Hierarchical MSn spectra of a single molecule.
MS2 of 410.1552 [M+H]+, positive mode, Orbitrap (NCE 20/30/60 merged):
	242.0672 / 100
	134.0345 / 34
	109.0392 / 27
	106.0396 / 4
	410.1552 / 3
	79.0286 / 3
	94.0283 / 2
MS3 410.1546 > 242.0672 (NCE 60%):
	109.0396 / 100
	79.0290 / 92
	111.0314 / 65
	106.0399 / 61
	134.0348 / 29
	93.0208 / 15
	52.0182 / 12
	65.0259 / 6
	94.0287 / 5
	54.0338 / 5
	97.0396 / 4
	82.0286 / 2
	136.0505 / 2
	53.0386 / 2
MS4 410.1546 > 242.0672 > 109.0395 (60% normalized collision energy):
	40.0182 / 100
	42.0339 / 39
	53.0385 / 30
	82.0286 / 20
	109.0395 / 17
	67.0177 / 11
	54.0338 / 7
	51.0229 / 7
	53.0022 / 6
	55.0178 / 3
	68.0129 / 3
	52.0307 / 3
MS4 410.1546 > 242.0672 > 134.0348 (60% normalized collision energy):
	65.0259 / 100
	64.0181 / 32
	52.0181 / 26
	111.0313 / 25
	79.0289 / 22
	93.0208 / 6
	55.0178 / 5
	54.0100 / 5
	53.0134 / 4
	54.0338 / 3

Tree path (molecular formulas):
C17H19F3N7O2+ -(C6H11F3N2)-> C11H8N5O2+ -(C6H3N3O)-> C5H5N2O+
C17H19F3N7O2+ -(C6H11F3N2)-> C11H8N5O2+ -(C5H4N2O)-> C6H4N3O+
Q: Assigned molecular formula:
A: C17H18F3N7O2
Q: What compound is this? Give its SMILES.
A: Cc1c(C(=O)N2CCN(CC(F)(F)F)CC2)cnn1-c1nn2cccc2c(=O)[nH]1
